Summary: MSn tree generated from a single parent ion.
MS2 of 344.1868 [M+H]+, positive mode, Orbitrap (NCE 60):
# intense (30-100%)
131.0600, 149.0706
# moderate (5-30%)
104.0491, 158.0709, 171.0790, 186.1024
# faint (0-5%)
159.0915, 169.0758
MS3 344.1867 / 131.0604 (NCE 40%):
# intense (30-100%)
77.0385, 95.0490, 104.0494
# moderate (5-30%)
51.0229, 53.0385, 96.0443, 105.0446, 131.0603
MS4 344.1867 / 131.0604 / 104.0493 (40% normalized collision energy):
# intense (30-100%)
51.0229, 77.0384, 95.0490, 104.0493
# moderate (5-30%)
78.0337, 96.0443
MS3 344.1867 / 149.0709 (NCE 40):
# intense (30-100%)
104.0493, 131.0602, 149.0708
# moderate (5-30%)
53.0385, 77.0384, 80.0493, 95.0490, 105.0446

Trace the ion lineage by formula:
C21H22N5+, minus C13H15N3 gives C8H7N2+, minus CHN gives C7H6N+
Q: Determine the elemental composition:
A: C21H21N5
Q: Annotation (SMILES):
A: Cc1cc(C)c(C#N)c(N2CC(n3c(C4CC4)nc4ccccc43)C2)n1
Q: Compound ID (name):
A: 2-[3-(2-cyclopropyl-1H-1,3-benzodiazol-1-yl)azetidin-1-yl]-4,6-dimethylpyridine-3-carbonitrile
